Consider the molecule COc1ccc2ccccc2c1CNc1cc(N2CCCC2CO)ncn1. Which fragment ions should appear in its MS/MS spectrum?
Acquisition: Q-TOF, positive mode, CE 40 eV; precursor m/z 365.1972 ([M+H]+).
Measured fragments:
{"peaks": [[115.055, 41, "C9H7+"], [141.071, 580, "C11H9+"], [143.086, 63, "C11H11+"], [171.081, 999, "C12H11O+"], [176.106, 27], [207.125, 348, "C10H15N4O+"], [333.172, 26, "C20H21N4O+"]]}
CCS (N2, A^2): 191.0
